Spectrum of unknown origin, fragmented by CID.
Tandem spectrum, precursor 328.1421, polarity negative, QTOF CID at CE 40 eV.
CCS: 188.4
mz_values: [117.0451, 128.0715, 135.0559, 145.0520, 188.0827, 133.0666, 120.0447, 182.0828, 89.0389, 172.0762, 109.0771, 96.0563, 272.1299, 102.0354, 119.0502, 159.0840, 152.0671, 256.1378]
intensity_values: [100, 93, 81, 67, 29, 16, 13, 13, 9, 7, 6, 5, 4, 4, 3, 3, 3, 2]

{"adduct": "[M-H]-", "formula": "C16H19N5O3", "groups": "carboxylic acid; amide; benzene ring; pyrrolidine", "smiles": "CC(C(=O)N1CCC(C)(C(=O)O)C1)n1nnc(-c2ccccc2)n1"}
